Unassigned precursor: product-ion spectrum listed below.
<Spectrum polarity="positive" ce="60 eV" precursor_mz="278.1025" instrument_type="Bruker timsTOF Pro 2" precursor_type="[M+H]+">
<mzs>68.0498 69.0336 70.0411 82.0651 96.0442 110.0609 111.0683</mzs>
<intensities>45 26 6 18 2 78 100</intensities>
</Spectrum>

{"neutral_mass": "277.0950", "precursor_ion": "C14H16NO5+", "fragments": "111.0683 C6H9NO+, 110.0609 C6H8NO+, 82.0651 C5H8N+, 68.0498 C4H6N+", "formula": "C14H15NO5", "rdbe": "8", "groups": "carboxylic acid, methoxy, benzene ring", "smiles": "O(C)c1cc(C(=O)O)ccc1OCc1nc(C)c(C)o1"}
